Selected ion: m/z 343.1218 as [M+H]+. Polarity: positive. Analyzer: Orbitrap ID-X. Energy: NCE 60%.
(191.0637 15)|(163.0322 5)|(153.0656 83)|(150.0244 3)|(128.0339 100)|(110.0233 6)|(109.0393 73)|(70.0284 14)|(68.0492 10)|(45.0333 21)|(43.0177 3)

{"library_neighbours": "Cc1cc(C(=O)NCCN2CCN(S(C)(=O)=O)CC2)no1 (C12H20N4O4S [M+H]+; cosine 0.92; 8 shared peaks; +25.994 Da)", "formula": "C17H18N4O2S", "precursor_ion": "C17H19N4O2S+", "fragments": "191.0637 C10H11N2S+, 153.0656 C7H9N2O2+, 109.0393 C5H5N2O+, 70.0284 C3H4NO+, 68.0492 C4H6N+", "rdbe": "11", "smiles": "Cc1cc(C(=O)NCCn2nc(-c3cccs3)cc2C2CC2)no1"}
